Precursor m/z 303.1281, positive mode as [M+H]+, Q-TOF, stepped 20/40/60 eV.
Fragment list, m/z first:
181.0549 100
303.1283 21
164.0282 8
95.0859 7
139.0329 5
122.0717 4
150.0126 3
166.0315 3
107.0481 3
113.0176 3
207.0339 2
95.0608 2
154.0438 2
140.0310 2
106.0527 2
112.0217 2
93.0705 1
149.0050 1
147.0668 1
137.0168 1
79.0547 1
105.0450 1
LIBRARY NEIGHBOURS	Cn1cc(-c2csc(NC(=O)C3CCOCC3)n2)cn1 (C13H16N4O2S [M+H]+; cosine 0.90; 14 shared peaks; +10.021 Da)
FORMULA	C15H18N4OS
FRAGMENTS	181.0549 C7H9N4S+, 166.0315 C8H8NOS+, 164.0282 C7H6N3S+, 150.0126 C6H4N3S+, 95.0859 C7H11+
GROUPS	amide; pyrazole; thiazole
SMILES	C=CCC(CC=C)C(=O)Nc1nc(-c2cnn(C)c2)cs1
NAME	N-[4-(1-methyl-1H-pyrazol-4-yl)-1,3-thiazol-2-yl]-2-(prop-2-en-1-yl)pent-4-enamide
